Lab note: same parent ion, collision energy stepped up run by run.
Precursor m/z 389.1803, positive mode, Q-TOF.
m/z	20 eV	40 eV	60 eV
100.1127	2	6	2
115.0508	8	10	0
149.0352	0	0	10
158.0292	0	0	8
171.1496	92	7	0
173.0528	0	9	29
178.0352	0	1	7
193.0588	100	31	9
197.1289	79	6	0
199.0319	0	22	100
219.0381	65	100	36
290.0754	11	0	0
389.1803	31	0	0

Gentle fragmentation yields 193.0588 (C7H8F3N2O+) as the main ion, while stronger fragmentation makes 199.0319 (C8H5F2N2O2+) the main ion.
Q: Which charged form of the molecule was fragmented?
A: [M+H]+
Q: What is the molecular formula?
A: C17H23F3N4O3
Q: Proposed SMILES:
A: COc1cc(C(F)(F)F)ncc1NC(=O)NCCC(=O)NC1CCCCC1
